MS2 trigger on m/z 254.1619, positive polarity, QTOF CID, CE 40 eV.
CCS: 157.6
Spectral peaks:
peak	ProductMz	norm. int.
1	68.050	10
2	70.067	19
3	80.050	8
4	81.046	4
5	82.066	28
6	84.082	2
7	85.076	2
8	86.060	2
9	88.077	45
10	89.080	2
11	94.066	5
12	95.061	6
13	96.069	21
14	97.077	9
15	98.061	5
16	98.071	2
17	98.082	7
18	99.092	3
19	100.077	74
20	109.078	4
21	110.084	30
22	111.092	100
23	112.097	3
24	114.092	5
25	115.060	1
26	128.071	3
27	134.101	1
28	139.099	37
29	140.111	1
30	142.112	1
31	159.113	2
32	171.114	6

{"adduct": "[M+H]+", "formula": "C11H19N5O2", "groups": "amide, tertiary amine, morpholine", "smiles": "CN(CC(=O)N1CCOCC1)Cc1cn(C)nn1"}
